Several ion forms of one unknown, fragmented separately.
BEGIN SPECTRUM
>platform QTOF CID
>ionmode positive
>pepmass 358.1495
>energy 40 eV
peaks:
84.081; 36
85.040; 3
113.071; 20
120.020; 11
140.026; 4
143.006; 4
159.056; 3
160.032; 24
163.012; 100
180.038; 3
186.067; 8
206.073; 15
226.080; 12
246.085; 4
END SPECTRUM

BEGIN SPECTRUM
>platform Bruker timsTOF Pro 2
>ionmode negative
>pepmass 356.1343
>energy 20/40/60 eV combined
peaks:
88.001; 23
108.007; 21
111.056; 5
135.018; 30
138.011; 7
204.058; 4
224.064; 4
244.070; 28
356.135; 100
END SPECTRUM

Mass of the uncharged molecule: 357.1422 from 358.1495 as [M+H]+; 357.1416 from 356.1343 as [M-H]-.
{"formula": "C15H18F3N5O2", "fragments": "from the [M-H]- precursor, 244.070 C10H9F3N3O-, 224.064 C10H8F2N3O-, 138.011 C5HFN3O-, 135.018 C4H2F3N2-, 111.056 C5H7N2O-", "smiles": "CCn1cc(OC2CCCC2NC(=O)c2[nH]ncc2C(F)(F)F)cn1", "name": "N-[(1S,2R)-2-[(1-ethyl-1H-pyrazol-4-yl)oxy]cyclopentyl]-4-(trifluoromethyl)-1H-pyrazole-5-carboxamide"}
